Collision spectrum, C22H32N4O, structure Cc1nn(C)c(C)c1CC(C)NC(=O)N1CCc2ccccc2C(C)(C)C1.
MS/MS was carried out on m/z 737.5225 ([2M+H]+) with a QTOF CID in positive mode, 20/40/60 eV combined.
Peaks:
- dominant (above 30% of base peak): 369.2674
- intermediate (5-30%): 117.0690, 151.1222, 159.1171, 202.1228
